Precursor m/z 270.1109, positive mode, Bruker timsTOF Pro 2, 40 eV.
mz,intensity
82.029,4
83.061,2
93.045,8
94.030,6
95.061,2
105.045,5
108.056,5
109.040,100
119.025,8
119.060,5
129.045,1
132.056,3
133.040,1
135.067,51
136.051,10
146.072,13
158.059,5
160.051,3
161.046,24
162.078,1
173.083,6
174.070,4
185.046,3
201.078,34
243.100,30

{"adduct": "[M+H]+", "formula": "C12H11N7O", "smiles": "Cn1cc(C(=O)Nc2ccc(-n3cncn3)nc2)cn1"}
